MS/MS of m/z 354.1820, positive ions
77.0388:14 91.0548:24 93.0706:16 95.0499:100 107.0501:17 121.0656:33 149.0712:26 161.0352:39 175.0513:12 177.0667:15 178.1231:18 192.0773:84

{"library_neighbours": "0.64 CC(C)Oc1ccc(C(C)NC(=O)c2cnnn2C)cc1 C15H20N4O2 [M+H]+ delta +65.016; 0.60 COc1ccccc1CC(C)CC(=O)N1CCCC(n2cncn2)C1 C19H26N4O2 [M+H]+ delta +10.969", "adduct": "[M+H]+", "neutral_mass": "353.1739", "candidate_formulas": "C11H25FN7O3P (+1.9 ppm), C20H23N3O3 (+2.2 ppm), C13H20FN9O2 (+6.6 ppm), C20H26ClF2N (+7.2 ppm), C16H19N9O (+9.8 ppm); 46 CHNOPSFCl formulas within 10 ppm", "formula": "C20H23N3O3", "smiles": "Cc1cc(C(=O)N2CCCCCC2c2ccc(C)o2)c2c(C)noc2n1", "name": "1-{3,6-dimethyl-[1,2]oxazolo[5,4-b]pyridine-4-carbonyl}-2-(5-methylfuran-2-yl)azepane", "instrument": "Bruker timsTOF Pro 2", "collision_energy": "40 eV", "ccs": "181.2"}
